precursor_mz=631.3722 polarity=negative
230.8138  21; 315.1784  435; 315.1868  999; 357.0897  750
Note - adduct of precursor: [2M-H]-
What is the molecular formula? C17H24N4O2
MS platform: Bruker timsTOF Pro 2
Collision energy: 20 eV
CCS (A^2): 269.3
